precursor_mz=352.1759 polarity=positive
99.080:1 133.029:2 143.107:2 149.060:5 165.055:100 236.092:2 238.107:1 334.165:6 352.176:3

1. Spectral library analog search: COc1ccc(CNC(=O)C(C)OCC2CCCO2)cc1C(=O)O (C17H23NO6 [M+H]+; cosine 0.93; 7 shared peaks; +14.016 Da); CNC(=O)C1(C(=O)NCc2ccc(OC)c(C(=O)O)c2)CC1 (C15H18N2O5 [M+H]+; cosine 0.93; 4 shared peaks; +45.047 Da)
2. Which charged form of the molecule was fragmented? [M+H]+
3. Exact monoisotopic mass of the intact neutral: 351.1682
4. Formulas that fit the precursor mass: C18H25NO6 (+1.2 ppm), C16H27F2NO3S (+1.9 ppm), C19H21N5O2 (-2.6 ppm), C17H20F3N5 (+4.4 ppm), C11H26ClN9S (-9.7 ppm); 39 CHNOPSFCl formulas within 10 ppm
5. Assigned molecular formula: C18H25NO6
6. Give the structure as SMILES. COc1ccc(CNC(=O)C(C)OCC2CCCCO2)cc1C(=O)O
7. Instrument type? Bruker timsTOF Pro 2
8. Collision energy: 20 eV
9. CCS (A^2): 183.8
